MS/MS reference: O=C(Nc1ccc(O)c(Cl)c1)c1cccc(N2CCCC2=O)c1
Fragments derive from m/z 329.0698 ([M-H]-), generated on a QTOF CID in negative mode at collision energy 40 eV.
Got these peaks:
140.998 999 C9HO2-
160.076 68 C10H10NO-
167.985 194 C7H3ClNO2-
247.087 35 C16H11N2O-
265.098 120 C16H13N2O2-
293.094 72 C17H13N2O3-
328.063 58
329.071 748 C17H14ClN2O3-
Collision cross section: 171.8
